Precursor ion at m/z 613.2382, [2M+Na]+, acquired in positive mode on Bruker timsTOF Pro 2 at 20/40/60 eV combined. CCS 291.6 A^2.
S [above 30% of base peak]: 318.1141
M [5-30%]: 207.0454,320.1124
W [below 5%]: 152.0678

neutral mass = 295.1242
formula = C15H21NO3S
fragments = 318.1141 C15H21NNaO3S+
smiles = Cc1ccc(CCCC(=O)N2CCCCC2C(=O)O)s1
